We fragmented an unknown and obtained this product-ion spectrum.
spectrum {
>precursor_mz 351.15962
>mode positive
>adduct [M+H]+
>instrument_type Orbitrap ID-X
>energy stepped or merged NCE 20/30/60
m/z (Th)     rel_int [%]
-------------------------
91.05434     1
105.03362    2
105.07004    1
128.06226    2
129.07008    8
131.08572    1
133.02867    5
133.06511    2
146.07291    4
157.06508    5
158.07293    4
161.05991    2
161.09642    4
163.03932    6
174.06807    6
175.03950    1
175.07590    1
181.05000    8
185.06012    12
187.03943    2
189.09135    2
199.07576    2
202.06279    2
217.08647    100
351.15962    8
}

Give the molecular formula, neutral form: C22H22O4. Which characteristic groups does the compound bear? ketone; methoxy; benzene ring. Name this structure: Millepachine. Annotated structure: c1(OC)ccc(C=CC(=O)c2ccc(OC)c3c2OC(C)(C)C=C3)cc1.
